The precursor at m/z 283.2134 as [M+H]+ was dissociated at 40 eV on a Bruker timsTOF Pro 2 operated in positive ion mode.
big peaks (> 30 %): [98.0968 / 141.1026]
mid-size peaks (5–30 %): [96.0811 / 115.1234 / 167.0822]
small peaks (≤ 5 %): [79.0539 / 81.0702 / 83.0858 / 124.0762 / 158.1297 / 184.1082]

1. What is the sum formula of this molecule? C14H26N4O2
2. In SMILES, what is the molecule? C1CCN(C(=O)NC2CCCCC2)CC1CNC(N)=O
